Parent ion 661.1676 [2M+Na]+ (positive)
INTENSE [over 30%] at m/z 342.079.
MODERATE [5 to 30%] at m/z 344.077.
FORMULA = C16H15ClFN3O
INSTRUMENT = Bruker timsTOF Pro 2
COLLISION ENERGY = 20/40/60 eV combined
CCS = 251.6
